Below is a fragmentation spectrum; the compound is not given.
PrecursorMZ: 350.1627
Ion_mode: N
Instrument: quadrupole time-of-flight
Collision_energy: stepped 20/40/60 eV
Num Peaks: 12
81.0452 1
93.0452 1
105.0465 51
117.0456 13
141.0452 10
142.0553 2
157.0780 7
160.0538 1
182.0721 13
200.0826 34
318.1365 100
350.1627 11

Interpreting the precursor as [M-H]- gives M = 350.1627 + 1.0073, i.e. 351.1700 Da.
10 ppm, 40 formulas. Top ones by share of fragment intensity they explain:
C19H21N5O2 +1.3 ppm, 100%
C16H22FN5O3 -2.0 ppm, 100%
C17H26N3O3P -3.4 ppm, 100%
Parsimony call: C19H21N5O2 (+1.3 ppm, RDBE 12) beats C16H22FN5O3, which covers the fragments equally but needs more heteroatom kinds.
Identify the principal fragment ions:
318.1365 C18H16N5O-, loss of methanol (CH4O)
200.0826 C11H10N3O-, loss of C8H10N2O
182.0721 C11H8N3-, loss of C8H12N2O2
157.0780 C10H9N2-, loss of C9H11N3O2
141.0452 C9H5N2-, loss of C10H15N3O2
117.0456 C7H5N2-, loss of C12H15N3O2
105.0465 C6H5N2-, loss of C13H15N3O2
Explained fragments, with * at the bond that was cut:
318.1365 *C1CC(c2ncc[nH]2)N(C(=O)c2ccc(-n3ccc(C)n3)cc2)C1
200.0826 *N(*)C(=O)c1ccc(-n2ccc(C)n2)cc1
157.0780 *c1ccc(-n2ccc(C)n2)cc1
141.0452 *c1ccc(-n2ccc(*)n2)cc1
Structure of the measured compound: 1-{4-[(4R)-2-(1H-imidazol-2-yl)-4-methoxypyrrolidine-1-carbonyl]phenyl}-3-methyl-1H-pyrazole, C19H21N5O2, COC1CC(c2ncc[nH]2)N(C(=O)c2ccc(-n3ccc(C)n3)cc2)C1.
